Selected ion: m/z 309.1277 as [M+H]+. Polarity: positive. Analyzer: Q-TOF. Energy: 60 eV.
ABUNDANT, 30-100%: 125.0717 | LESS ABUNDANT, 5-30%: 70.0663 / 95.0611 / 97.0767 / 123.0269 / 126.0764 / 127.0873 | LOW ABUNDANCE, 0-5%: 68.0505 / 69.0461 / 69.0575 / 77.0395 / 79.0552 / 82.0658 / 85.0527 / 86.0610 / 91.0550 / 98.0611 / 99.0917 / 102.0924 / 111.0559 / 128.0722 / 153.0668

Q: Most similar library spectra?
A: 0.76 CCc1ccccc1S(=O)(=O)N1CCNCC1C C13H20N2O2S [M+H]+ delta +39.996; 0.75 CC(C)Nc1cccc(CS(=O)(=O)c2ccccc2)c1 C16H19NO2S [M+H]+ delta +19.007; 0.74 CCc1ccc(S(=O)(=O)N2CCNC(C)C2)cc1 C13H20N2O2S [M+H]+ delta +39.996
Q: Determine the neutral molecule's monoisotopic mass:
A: 308.1195
Q: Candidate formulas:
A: C15H20N2O3S (+3.1 ppm), C7H16F4N6O3 (-5.1 ppm), C18H16F4 (+5.2 ppm); 42 CHNOPSFCl formulas within 10 ppm
Q: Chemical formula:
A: C15H20N2O3S
Q: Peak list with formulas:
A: 127.0873 C6H11N2O+; 125.0717 C6H9N2O+; 123.0269 C7H7S+; 97.0767 C5H9N2+; 70.0663 C4H8N+
Q: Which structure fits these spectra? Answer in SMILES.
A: c1cccc(SCC(=O)N2CCN(CCOC)C(=O)C2)c1
